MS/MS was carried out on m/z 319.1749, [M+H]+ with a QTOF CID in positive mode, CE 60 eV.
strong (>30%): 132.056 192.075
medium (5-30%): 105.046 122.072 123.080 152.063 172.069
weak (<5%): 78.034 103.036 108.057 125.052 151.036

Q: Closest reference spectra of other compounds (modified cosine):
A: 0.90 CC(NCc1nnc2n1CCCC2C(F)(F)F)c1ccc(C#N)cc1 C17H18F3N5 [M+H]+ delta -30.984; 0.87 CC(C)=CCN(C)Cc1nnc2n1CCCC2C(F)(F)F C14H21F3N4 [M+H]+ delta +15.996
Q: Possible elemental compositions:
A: C14H21F3N4O (+2.8 ppm), C12H18N10O (+3.5 ppm), C16H27FO3S (+3.6 ppm), C16H22N4O3 (-4.9 ppm); 26 CHNOPSFCl formulas within 10 ppm
Q: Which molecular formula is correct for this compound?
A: C14H21F3N4O
Q: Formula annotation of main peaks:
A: 192.075 C7H9F3N3+
Q: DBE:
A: 5
Q: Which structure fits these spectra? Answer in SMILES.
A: C(C)CCC(=O)N(C)Cc1nnc2n1CCCC2C(F)(F)F
